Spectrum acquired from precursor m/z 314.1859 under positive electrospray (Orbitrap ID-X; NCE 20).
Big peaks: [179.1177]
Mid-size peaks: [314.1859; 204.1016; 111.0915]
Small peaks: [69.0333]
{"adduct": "[M+H]+", "neutral_mass": "313.1790", "formula": "C18H23N3O2", "smiles": "CC(=O)c1ccc(NC(=O)C(C)Cn2nc(C)c(C)c2C)cc1"}
